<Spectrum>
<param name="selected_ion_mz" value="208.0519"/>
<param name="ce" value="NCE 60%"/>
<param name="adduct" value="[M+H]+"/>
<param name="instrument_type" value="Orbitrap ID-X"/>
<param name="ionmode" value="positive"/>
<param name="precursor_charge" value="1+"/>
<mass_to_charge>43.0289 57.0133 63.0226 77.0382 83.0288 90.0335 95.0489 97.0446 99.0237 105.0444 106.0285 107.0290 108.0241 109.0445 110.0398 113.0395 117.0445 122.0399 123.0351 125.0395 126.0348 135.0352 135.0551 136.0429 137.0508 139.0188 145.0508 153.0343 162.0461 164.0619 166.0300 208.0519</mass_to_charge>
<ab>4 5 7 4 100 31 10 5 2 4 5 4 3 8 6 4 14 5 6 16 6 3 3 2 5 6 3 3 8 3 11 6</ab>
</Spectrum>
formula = C9H6FN3O2
groups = carboxylic acid; benzene ring; aryl fluoride
smiles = O=C(O)c1ccc(-n2cncn2)c(F)c1
